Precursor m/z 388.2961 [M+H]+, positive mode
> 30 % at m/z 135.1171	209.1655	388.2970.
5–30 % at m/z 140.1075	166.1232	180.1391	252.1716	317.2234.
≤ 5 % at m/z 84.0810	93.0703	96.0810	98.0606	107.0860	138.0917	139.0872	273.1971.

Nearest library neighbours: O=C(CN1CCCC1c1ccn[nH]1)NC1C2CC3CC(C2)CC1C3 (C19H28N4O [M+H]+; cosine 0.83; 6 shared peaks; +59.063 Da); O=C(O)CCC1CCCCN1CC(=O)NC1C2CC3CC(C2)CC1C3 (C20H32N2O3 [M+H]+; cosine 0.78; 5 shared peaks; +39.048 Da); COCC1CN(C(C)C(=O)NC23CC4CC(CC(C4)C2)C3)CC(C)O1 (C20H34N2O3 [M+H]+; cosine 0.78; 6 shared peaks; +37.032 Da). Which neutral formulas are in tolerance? C23H37N3O2 (+0.6 ppm), C18H38ClN7 (+2.8 ppm), C21H42NO3P (-3.6 ppm), C18H37F4N3O (+4.0 ppm), C28H37N (-9.8 ppm); 15 CHNOPSFCl formulas within 10 ppm. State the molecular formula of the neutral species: C23H37N3O2. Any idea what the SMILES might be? O=C(CN1CCC(CC(=O)N2CCCC2)CC1)NC1C2CC3CC(C2)CC1C3. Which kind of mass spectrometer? Bruker timsTOF Pro 2. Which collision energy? 40 eV. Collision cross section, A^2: 209.1.
